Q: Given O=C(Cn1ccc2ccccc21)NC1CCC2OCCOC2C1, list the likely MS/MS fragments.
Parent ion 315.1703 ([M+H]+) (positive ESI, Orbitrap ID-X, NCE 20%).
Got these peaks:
79.0540 ... 0.06
97.0646 ... 0.11
99.0439 ... 0.07
130.0650 ... 0.39
141.0908 ... 0.17
175.0865 ... 0.16
225.1385 ... 0.03
253.1335 ... 0.20
271.1442 ... 0.03
315.1701 ... 1.00
